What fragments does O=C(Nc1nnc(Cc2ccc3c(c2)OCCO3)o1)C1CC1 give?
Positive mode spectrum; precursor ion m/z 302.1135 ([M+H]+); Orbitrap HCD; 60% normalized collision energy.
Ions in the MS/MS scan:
149.060 = 100
69.034 = 28
98.035 = 22
234.089 = 4
137.060 = 4
136.052 = 4
41.039 = 4
55.029 = 3
174.056 = 2
121.065 = 2
